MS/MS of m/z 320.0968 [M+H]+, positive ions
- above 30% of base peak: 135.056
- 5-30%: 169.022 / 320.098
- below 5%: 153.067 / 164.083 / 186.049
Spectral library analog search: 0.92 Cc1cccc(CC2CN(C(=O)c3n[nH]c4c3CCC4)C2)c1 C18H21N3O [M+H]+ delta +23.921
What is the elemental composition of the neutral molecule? C16H15ClFN3O
What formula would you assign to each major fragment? 169.022 C9H7ClF+; 164.083 C8H10N3O+
Proposed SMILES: C1(NC(=O)c2n[nH]c3c2CCC3)CC1c1ccc(Cl)c(F)c1
MS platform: Bruker timsTOF Pro 2
Collision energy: 20 eV
CCS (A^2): 180.4
